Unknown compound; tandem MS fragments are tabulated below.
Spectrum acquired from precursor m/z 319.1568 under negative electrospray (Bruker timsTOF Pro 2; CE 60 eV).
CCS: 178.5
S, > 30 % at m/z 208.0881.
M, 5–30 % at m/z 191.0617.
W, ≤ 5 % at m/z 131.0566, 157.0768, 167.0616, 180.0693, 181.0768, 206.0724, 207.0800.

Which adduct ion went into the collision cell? [M-H]-
So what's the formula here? C19H20N4O
Any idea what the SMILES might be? C(C(=O)Nc1ccccc1-c1nc2ccccc2[nH]1)C1CCCN1
